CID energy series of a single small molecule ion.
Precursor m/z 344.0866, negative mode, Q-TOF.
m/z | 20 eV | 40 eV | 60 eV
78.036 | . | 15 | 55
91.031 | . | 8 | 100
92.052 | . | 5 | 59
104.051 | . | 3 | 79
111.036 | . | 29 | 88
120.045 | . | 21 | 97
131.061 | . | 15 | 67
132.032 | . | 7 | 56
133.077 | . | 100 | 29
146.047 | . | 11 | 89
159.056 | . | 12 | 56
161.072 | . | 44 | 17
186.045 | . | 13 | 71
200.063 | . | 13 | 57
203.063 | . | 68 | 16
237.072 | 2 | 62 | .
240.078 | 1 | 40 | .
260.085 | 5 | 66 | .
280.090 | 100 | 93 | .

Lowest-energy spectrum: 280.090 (C13H12F2N3O2-) on top. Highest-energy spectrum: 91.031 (C5H3N2-) on top.
ADDUCT: [M-H]-
FRAGMENTS: 280.090 C13H12F2N3O2-; 240.078 C13H10N3O2-; 161.072 C9H9N2O-; 159.056 C9H7N2O-; 133.077 C8H9N2-; 131.061 C8H7N2-; 120.045 C7H6NO-; 91.031 C5H3N2-
FORMULA: C14H14F3N3O4
SMILES: O=C(O)c1ccc(C(=O)N(C)C2CCN(CC(F)(F)F)C2=O)nc1
